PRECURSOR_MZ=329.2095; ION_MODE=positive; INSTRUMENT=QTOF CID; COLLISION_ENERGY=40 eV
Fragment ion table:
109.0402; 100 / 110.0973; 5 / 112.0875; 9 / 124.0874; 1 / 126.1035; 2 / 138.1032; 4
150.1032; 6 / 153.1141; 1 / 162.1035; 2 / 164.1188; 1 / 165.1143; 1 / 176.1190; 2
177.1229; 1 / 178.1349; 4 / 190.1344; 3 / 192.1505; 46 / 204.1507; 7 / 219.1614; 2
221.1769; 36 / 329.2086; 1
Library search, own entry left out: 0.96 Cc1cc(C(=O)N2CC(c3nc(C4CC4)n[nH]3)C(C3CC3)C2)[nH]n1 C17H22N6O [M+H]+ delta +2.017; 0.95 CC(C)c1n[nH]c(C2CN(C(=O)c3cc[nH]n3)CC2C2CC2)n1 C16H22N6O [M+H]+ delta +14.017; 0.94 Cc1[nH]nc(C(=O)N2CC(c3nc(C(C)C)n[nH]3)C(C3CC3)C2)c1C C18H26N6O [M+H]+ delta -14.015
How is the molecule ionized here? [M+H]+
Assigned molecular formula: C17H24N6O
Top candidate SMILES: [nH]1nc(C)cc1C(=O)N1CC(c2nc(C(C)C)n[nH]2)C(C2CC2)C1
